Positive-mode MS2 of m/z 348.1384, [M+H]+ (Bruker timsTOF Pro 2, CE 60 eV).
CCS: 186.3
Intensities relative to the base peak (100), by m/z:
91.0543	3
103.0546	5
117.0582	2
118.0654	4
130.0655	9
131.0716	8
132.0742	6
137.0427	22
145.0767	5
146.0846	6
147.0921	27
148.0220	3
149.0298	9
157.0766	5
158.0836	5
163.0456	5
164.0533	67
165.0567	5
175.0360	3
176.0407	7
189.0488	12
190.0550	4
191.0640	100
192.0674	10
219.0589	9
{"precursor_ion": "C17H22N3O3S+", "formula": "C17H21N3O3S", "smiles": "Cc1nc(SCC(=O)N2CCC(C(=O)O)CC2)c(C#N)c(C)c1C"}
